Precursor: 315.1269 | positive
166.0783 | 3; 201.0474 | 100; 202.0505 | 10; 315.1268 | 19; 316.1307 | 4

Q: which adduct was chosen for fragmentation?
[M+H]+
exact_mass_neutral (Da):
314.1186
Formulas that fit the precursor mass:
C12H23FO6S (-1.0 ppm), C18H19ClN2O (+3.3 ppm), C16H15FN4O2 (+5.5 ppm); 44 CHNOPSFCl formulas within 10 ppm
Predicted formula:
C18H19ClN2O
Q: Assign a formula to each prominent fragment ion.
201.0474 C13H10Cl+; 166.0783 C13H10+
What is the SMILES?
O=C(NC(c1ccccc1)c1cccc(Cl)c1)C1CCNC1
Which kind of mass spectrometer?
Bruker timsTOF Pro 2
Collision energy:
20 eV
